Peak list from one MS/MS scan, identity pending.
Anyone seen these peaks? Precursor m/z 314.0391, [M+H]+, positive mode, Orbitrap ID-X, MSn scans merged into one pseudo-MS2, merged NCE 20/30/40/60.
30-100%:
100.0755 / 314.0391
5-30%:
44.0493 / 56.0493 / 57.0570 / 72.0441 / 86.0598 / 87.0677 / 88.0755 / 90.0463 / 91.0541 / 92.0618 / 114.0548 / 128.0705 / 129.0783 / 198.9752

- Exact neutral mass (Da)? 313.0314
- Deduce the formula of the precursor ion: C13H17BrNO3+
- Fragment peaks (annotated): 198.9752 C8H8BrO+, 129.0783 C6H11NO2+, 100.0755 C5H10NO+, 92.0618 C7H8+, 91.0541 C7H7+, 88.0755 C4H10NO+, 72.0441 C3H6NO+, 44.0493 C2H6N+
- Give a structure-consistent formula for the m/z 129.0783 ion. C6H11NO2+
- The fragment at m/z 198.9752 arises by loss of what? C5H9NO2
- Which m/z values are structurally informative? 100.0755 = methylene-morpholinium
- What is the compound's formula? C13H16BrNO3
- Total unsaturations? 6
- Which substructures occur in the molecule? amide, benzene ring, morpholine, aryl bromide
- Molecular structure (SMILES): Cc1ccc(OCC(=O)N2CCOCC2)c(Br)c1
